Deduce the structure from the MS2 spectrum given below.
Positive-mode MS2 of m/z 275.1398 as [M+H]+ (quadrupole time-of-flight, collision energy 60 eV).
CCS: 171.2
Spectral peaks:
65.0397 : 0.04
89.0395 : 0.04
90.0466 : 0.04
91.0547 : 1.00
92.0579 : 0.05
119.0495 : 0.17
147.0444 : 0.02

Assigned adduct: [M+H]+. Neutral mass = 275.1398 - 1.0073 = 274.1325 Da.
Q: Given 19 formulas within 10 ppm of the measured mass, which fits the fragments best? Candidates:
C8H18N8OS +0.3 ppm, 100%
C15H18N2O3 +2.8 ppm, 100%
C9H19N6O2P +6.6 ppm, 98%
C8H15FN8O2 +8.5 ppm, 100%
Candidate C15H18N2O3 preferred (+2.8 ppm, RDBE 8); candidates such as C8H18N8OS achieve the same coverage only with more heteroatom kinds.
So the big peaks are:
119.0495 C8H7O+, loss of C7H12N2O2
91.0547 C7H7+, loss of C8H12N2O3; benzyl/tropylium
90.0466 C7H6+, loss of C8H13N2O3
89.0395 C7H5+, loss of C8H14N2O3
65.0397 C5H5+, loss of C10H14N2O3
Substructures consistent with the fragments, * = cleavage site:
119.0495 *c1ccc2c(c1)COC2
Structure: CC1NC(=O)CCC1NC(=O)c1ccc2c(c1)COC2 (C15H18N2O3).
